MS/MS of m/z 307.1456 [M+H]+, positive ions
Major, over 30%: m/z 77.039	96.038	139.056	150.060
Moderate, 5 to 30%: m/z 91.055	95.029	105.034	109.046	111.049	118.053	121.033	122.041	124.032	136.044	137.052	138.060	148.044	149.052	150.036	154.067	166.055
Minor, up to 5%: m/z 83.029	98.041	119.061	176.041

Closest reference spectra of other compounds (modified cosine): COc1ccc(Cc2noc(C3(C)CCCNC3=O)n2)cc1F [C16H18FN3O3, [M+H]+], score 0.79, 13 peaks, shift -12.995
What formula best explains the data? C16H19FN2O3
Parent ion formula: C16H20FN2O3+
Which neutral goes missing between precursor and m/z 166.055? C8H13O2
Key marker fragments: 109.046 = fluorobenzyl
Tentative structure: CCOC1CC(c2nc(Cc3ccc(OC)c(F)c3)no2)C1
Instrument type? Bruker timsTOF Pro 2
Collision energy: 60 eV
Collision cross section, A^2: 165.5
